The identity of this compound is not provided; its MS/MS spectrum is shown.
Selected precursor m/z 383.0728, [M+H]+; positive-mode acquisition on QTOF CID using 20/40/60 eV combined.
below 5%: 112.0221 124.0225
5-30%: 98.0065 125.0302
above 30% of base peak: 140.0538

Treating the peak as [M+H]+ leaves a neutral of 383.0728 - 1.0073 = 382.0655 Da.
Elemental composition C16H18N2O5S2 (-0.5 ppm, RDBE 9), picked from 197 formulas within 10 ppm.
Fragment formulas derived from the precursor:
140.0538 C7H10NS+, loss of C9H9NO5S
125.0302 C6H7NS+, loss of C10H12NO5S
Bond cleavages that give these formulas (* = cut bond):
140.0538 *C(C)(CC)c1nccs1
Structure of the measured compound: 5-{[2-(1,3-thiazol-2-yl)butan-2-yl]sulfamoyl}-2,3-dihydro-1-benzofuran-2-carboxylic acid, C16H18N2O5S2, CCC(C)(NS(=O)(=O)c1ccc2c(c1)CC(C(=O)O)O2)c1nccs1.
